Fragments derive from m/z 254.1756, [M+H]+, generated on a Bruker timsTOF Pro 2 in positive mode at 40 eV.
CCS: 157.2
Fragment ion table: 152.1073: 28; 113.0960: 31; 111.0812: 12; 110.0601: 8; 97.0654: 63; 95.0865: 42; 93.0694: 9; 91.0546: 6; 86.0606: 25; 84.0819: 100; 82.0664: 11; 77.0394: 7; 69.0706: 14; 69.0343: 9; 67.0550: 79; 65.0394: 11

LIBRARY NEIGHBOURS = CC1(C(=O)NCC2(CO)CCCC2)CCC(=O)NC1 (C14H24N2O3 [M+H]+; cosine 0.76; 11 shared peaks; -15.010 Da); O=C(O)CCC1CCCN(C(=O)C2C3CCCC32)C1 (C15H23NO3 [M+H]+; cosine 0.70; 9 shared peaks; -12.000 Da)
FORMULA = C14H23NO3
GROUPS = amide; methoxy
SMILES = C=C(C)C1OCCC1C(=O)NC1CCCC1OC
NAME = (2S,3R)-N-(2-methoxycyclopentyl)-2-(prop-1-en-2-yl)oxolane-3-carboxamide
